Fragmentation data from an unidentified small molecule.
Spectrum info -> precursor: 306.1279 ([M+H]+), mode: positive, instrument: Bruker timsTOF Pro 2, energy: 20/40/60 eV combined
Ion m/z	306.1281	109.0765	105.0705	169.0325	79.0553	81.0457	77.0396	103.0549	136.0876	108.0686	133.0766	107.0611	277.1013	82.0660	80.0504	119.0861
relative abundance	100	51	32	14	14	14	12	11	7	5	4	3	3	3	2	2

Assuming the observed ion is [M+H]+, M is 306.1279 - 1.0073 = 305.1206 Da.
40 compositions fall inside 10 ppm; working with C15H19N3O2S (+2.7 ppm; RDBE 8).
Assigned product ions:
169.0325 C8H9O2S+, loss of C7H11N3
109.0765 C6H9N2+, loss of C9H11NO2S
105.0705 C8H9+, loss of C7H11N3O2S
81.0457 C4H5N2+, loss of C11H15NO2S
79.0553 C6H7+, loss of C9H13N3O2S
Q: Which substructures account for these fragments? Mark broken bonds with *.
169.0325 *S(=O)(=O)c1ccc(CC)cc1
105.0705 *c1ccc(CC)cc1
81.0457 *Cc1c[nH]nc1*
79.0553 *c1ccc(*)cc1
Identified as 5-(4-ethylbenzenesulfonyl)-7-methyl-2H,4H,5H,6H,7H-pyrazolo[4,3-c]pyridine (C15H19N3O2S); SMILES: CCc1ccc(S(=O)(=O)N2Cc3c[nH]nc3C(C)C2)cc1
